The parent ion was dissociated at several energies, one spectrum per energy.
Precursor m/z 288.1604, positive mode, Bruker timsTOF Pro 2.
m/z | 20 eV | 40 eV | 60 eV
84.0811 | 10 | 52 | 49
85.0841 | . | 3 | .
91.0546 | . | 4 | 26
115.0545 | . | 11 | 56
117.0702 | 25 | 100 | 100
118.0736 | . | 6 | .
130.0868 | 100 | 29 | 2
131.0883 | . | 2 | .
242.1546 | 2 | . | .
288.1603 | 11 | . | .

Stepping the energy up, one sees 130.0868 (C6H12NO2+) lose its lead to 117.0702 (C9H9+).
{"adduct": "[M+H]+", "fragments": "130.0868 C6H12NO2+, 117.0702 C9H9+, 115.0545 C9H7+, 91.0546 C7H7+, 84.0811 C5H10N+", "formula": "C17H21NO3", "smiles": "O=C(O)C1CCCCN1C(=O)CC1CCc2ccccc21"}
